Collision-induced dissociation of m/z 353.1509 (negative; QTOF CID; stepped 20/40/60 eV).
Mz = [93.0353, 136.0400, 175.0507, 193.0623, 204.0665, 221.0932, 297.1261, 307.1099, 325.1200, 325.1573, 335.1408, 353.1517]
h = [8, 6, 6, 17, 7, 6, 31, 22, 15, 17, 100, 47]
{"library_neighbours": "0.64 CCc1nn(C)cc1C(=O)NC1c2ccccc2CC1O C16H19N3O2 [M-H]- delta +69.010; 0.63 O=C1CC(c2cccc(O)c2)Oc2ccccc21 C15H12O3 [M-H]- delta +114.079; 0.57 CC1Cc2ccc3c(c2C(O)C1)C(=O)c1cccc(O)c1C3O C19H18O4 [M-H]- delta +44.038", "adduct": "[M-H]-", "formula": "C20H22N2O4", "fragments": "335.1408 C20H19N2O3-, 325.1573 C19H21N2O3-, 325.1200 C18H17N2O4-, 307.1099 C18H15N2O3-, 297.1261 C17H17N2O3-, 204.0665 C11H10NO3-, 193.0623 C9H9N2O3-, 93.0353 C6H5O-", "name": "2-[(2-ethoxyphenyl)formamido]-N-(2-hydroxy-2,3-dihydro-1H-inden-1-yl)acetamide", "smiles": "CCOc1ccccc1C(=O)NCC(=O)NC1c2ccccc2CC1O"}
